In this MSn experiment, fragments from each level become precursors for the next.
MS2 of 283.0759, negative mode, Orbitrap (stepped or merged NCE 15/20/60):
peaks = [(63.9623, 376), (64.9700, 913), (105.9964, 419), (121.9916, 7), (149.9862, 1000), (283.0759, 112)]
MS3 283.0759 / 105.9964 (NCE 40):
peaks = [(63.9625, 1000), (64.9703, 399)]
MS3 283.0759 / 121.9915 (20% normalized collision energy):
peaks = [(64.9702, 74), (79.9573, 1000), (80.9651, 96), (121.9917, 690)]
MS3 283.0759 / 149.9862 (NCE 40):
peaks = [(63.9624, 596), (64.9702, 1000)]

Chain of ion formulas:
C12H15N2O4S-, minus C10H11NO2 gives C2H4NO2S-
C12H15N2O4S-, minus C10H11NO gives C2H4NO3S-
C12H15N2O4S-, minus C9H11N gives C3H4NO4S-
Adduct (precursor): [M-H]-. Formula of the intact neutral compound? C12H16N2O4S. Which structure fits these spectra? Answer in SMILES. CC(NS(=O)(=O)N1CCc2ccccc2C1)C(=O)O.
